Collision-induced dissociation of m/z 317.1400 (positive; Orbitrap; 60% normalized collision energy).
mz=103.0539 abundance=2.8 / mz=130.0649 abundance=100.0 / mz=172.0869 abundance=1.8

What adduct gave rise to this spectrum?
[M+H]+
Which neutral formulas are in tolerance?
C19H16N4O (+1.0 ppm), C16H25FOS2 (-1.1 ppm), C9H25N4O4PS (-2.2 ppm), C9H22FN4O5P (+4.9 ppm); 25 CHNOPSFCl formulas within 5 ppm
So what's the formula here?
C19H16N4O
What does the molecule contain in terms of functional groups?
amide, benzene ring, indole, pyrazole
Structure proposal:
O=C(Cn1ccc2ccccc21)Nc1ccc(-c2ccn[nH]2)cc1
